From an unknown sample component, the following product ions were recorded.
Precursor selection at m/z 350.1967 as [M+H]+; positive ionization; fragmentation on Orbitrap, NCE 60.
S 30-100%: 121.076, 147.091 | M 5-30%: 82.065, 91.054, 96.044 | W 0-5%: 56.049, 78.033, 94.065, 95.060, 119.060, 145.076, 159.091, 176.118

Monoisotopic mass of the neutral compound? 349.1903
Assign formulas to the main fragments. 147.091 C9H11N2+; 121.076 C7H9N2+; 91.054 C7H7+
Label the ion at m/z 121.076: C7H9N2+
Are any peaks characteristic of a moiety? 91.054 = benzyl/tropylium
Chemical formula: C20H23N5O
IHD? 12
Connectivity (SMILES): O=C(CN1CCN(c2ccccn2)CC1)N1N=CCC1c1ccccc1
